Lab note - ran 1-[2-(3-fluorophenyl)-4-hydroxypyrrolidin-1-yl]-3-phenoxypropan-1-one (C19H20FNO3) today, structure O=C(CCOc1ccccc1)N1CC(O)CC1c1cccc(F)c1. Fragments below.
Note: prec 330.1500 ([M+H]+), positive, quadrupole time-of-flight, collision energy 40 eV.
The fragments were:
77.039, 11 [C6H5+]
107.050, 63
114.056, 7 [C5H8NO2+]
127.055, 13
146.054, 8 [C10H7F+]
147.061, 100 [C10H8F+]
149.061, 30
164.088, 33 [C10H11FN+]
CCS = 179.3
